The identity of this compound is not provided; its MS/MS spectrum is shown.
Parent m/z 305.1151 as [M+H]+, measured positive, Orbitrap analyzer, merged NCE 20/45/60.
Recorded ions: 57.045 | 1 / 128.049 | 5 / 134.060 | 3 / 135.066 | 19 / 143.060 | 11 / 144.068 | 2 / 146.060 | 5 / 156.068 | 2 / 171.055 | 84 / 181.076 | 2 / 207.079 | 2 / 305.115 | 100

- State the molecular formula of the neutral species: C16H12N6O
- Compound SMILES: Cc1nnc2ccc(C(=O)Nc3cccc4ncccc34)nn12
